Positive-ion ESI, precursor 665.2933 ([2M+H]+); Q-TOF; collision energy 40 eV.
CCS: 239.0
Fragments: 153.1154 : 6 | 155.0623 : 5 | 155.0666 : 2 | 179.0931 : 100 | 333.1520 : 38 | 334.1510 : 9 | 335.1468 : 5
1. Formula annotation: C15H20N6OS
2. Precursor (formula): C30H41N12O2S2+
3. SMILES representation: C(CNC(=O)NCc1csc(C2CC2)n1)c1nnc2n1CCC2
4. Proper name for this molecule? 1-[(2-cyclopropyl-1,3-thiazol-4-yl)methyl]-3-(2-{5H,6H,7H-pyrrolo[2,1-c][1,2,4]triazol-3-yl}ethyl)urea
